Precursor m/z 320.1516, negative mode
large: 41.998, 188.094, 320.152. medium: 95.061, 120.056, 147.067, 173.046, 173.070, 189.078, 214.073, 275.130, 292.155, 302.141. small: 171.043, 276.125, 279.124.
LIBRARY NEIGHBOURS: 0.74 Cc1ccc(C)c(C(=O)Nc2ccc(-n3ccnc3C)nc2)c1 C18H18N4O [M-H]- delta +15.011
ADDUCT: [M-H]-
FORMULA: C18H19N5O
FRAGMENTS: 214.073 C10H8N5O-; 188.094 C9H10N5-; 173.070 C8H7N5-; 95.061 C5H7N2-; 41.998 CNO-
DIAGNOSTIC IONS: 41.998 = cyanate
GROUPS: amide, benzene ring, pyrazole, pyrimidine
SMILES: Cc1ccc(C)c(C(=O)Nc2cnc(-n3nc(C)cc3C)nc2)c1
INSTRUMENT: Orbitrap ID-X
COLLISION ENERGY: NCE 45%
